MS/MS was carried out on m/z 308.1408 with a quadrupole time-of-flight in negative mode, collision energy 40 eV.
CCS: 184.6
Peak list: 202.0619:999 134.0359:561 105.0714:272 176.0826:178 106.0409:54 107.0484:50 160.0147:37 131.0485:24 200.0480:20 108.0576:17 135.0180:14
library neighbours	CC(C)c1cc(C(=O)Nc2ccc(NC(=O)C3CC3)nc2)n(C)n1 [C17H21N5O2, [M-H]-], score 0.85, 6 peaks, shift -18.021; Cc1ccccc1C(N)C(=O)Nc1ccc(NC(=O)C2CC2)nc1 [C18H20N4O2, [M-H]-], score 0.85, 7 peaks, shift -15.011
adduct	[M-H]-
candidate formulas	C9H21FN7O2P (+0.8 ppm), C18H19N3O2 (+1.1 ppm), C13H20ClN7 (+3.9 ppm); 27 CHNOPSFCl formulas within 10 ppm
formula	C18H19N3O2
precursor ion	C18H18N3O2-
fragments	202.0619 C10H8N3O2-, 176.0826 C9H10N3O-, 134.0359 C6H4N3O-, 106.0409 C5H4N3-, 105.0714 C8H9-
smiles	c1(CC(=O)Nc2ccc(NC(=O)C3CC3)nc2)ccccc1C
